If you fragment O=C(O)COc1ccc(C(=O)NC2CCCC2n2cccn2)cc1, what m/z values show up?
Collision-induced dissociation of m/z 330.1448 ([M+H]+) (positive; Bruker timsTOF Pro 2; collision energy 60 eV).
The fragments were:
65.039	3
77.039	3
92.026	4
93.034	25
109.029	3
121.029	100
146.024	4
174.055	2
179.034	10
CCS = 180.9
